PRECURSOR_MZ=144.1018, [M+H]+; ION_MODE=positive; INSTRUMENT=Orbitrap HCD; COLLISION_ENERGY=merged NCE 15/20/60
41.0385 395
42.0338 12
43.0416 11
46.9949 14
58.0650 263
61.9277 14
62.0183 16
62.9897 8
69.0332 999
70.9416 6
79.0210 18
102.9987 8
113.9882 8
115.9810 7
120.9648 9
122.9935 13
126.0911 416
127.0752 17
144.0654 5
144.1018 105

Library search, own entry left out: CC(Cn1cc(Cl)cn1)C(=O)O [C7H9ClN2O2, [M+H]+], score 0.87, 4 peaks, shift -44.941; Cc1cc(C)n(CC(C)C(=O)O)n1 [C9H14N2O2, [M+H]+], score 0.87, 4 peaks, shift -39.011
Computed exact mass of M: 143.0946
Formula: C7H13NO2
How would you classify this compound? Carboxylic acids and derivatives / Carboxylic acid derivatives
Groups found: amide; alcohol
Name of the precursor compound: N-(2-Hydroxypropyl)methacrylamide
Report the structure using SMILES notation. C=C(C)C(=O)NCC(C)O
